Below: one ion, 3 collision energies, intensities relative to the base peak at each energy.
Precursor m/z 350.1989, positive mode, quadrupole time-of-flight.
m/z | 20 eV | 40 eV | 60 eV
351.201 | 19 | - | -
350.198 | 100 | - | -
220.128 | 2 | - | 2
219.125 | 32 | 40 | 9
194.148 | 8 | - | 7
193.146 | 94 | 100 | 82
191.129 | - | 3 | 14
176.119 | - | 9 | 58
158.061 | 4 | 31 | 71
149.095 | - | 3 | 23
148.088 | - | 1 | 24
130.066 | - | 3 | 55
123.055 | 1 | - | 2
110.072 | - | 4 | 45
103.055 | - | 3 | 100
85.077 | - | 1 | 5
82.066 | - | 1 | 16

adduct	[M+H]+
formula	C20H23N5O
smiles	Cc1ccc2[nH]c(C(=O)N3CCC(c4nnc5n4CCC5)CC3)cc2c1
name	5-methyl-2-(4-{5H,6H,7H-pyrrolo[2,1-c][1,2,4]triazol-3-yl}piperidine-1-carbonyl)-1H-indole
